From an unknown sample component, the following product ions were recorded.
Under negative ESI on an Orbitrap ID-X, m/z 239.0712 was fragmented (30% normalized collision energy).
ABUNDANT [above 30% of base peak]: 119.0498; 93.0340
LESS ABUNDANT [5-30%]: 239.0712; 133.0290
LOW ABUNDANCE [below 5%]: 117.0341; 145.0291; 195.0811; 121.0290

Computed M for [M-H]-: 239.0712 + 1.0073 = 240.0785
Only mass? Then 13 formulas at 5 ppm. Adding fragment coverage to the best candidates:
C15H12O3 -0.7 ppm, 100%
C6H14FN4O3P -1.2 ppm, 100%
C10H13ClN4O +2.9 ppm, 93%
C8H12N6OS -3.6 ppm, 93%
C9H13N4O2P +3.6 ppm, 99%
Tie-break: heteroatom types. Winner C15H12O3 (-0.7 ppm, RDBE 10); runner-up C6H14FN4O3P needs more element kinds.
Proposed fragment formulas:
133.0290 C8H5O2-, loss of C7H6O
119.0498 C8H7O-, loss of C7H4O2
117.0341 C8H5O-, loss of C7H6O2
93.0340 C6H5O-, loss of C9H6O2
Bond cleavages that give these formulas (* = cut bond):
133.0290 *CC(=O)c1ccccc1O*
117.0341 *CC(=O)c1ccccc1*
93.0340 *Oc1ccccc1*
Record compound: 2-hydroxyflavanone [C15H12O3] O=C1CC(O)(c2ccccc2)Oc2ccccc21
